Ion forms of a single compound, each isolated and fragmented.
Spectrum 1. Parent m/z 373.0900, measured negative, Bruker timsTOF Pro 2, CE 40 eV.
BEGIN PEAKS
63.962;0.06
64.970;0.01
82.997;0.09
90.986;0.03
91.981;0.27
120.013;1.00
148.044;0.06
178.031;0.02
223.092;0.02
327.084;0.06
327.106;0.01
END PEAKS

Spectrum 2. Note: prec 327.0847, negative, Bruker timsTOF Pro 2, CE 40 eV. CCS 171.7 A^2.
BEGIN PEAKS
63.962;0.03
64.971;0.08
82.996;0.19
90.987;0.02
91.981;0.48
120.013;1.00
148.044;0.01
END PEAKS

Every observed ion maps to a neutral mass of 328.0918 from 373.0900 as [M+HCOO]-, 328.0920 from 327.0847 as [M-H]-.
formula: C14H20N2O3S2
fragments: from the [M-H]- precursor, 120.013 C3H6NO2S-; 91.981 CH2NO2S-; 82.996 C4H3S-; 64.971 HO2S-; 63.962 O2S-
name: N-[cyclopropyl(thiophen-2-yl)methyl]-3-(1,1-dioxo-1lambda6,2-thiazolidin-2-yl)propanamide
smiles: O=C(CCN1CCCS1(=O)=O)NC(c1cccs1)C1CC1
